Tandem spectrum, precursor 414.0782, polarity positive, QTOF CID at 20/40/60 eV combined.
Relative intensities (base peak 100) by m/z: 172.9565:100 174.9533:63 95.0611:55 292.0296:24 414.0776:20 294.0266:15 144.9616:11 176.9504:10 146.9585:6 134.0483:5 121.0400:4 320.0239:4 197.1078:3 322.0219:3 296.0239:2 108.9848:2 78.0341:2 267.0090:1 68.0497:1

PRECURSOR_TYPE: [M+H]+
What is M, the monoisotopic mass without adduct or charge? 413.0698
Formula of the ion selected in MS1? C21H18Cl2N3O2+
Determine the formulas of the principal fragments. 320.0239 C16H12Cl2NO2+, 292.0296 C15H12Cl2NO+, 172.9565 C7H3Cl2O+, 144.9616 C6H3Cl2+, 121.0400 C6H5N2O+, 95.0611 C5H7N2+
m/z 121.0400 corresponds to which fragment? C6H5N2O+
Which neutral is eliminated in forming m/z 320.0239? C5H6N2
Deduce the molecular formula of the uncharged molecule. C21H17Cl2N3O2
Number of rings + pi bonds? 14
Structural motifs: amide; benzene ring; pyridine; aryl chloride
Propose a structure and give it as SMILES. C(=O)(NC(Cc1ccccc1)C(=O)Nc1cccnc1)c1ccc(Cl)cc1Cl
Structure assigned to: 2-[(2,4-dichlorophenyl)formamido]-3-phenyl-N-(pyridin-3-yl)propanamide
